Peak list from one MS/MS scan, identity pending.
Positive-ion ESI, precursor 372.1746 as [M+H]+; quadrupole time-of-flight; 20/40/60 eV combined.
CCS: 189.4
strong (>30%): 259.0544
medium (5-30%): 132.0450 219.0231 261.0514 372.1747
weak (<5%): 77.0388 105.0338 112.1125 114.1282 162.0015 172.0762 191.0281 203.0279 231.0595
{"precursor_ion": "C20H26N3O2S+", "formula": "C20H25N3O2S", "groups": "amide; thioether; benzene ring; piperidine; pyrimidine", "smiles": "C=CCn1c(SCC(=O)N2CCCCC2CC)nc2ccccc2c1=O"}
